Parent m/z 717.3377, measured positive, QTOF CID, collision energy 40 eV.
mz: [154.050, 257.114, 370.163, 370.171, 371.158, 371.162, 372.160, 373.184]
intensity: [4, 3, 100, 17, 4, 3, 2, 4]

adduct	[2M+Na]+
formula	C19H25NO5
smiles	O=C(O)C1COCCN1C(=O)CCc1cccc(OC2CCCC2)c1
